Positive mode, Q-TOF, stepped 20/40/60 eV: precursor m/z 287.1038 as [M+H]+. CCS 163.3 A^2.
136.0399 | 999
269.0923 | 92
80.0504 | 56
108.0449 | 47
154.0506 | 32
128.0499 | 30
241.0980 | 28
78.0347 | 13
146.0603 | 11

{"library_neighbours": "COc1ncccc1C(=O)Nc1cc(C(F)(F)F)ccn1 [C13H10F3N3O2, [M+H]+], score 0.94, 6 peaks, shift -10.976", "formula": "C15H14N2O4", "fragments": "269.0923 C15H13N2O3+, 136.0399 C7H6NO2+, 80.0504 C5H6N+", "smiles": "O=C(O)Cc1ccccc1NC(=O)c1coc(C2CC2)n1"}
